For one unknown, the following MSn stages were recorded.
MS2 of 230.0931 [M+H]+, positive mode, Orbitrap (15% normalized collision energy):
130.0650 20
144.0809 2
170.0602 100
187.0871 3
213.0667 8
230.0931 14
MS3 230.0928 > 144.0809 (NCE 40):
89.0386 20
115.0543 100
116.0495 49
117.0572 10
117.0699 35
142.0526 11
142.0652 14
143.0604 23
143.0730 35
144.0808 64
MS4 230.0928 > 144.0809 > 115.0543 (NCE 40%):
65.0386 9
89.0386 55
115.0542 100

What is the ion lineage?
C12H12N3O2+ -(C2H2N2O2)-> C10H10N+ -(CH3N)-> C9H7+
formula	C12H11N3O2
class	Indoles
smiles	NC1=NC(=O)C(Cc2c[nH]c3ccccc23)O1
name	(5R)-2-imino-5-(1H-indol-3-ylmethyl)-5H-1,3-oxazol-4-ol
